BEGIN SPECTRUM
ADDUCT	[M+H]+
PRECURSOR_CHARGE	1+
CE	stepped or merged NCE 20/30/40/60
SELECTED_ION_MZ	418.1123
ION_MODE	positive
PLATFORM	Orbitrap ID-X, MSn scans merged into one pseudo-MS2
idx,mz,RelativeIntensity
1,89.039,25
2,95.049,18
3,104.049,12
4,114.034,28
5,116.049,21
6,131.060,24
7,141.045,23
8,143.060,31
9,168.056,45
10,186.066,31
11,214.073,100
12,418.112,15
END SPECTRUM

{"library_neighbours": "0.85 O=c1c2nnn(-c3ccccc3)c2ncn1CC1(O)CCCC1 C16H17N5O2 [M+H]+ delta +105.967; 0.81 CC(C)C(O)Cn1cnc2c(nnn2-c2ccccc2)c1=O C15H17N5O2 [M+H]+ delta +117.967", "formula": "C19H14F3N5O3", "precursor_ion": "C19H15F3N5O3+", "fragments": "214.073 C10H8N5O+, 95.049 C6H7O+, 89.039 C7H5+", "groups": "alcohol, benzene ring, pyrimidine, trifluoromethyl", "smiles": "O=c1c2nnn(-c3ccccc3)c2ncn1CC(O)c1ccc(OC(F)(F)F)cc1"}
